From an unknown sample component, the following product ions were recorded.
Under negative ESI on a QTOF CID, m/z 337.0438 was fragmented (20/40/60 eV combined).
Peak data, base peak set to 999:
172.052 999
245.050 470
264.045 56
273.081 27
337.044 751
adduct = [M-H]-
neutral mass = 338.0507
precursor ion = C13H13N4O3S2-
fragments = 245.050 C11H9N4OS-
formula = C13H14N4O3S2
rdbe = 9
groups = amide; aniline nitrogen; sulfonamide; benzene ring
name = 4-(1,1-dioxo-1lambda6,2-thiazolidin-2-yl)-N-(5-methyl-1,3,4-thiadiazol-2-yl)benzamide
smiles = c1cc(N2CCCS2(=O)=O)ccc1C(=O)Nc1nnc(C)s1
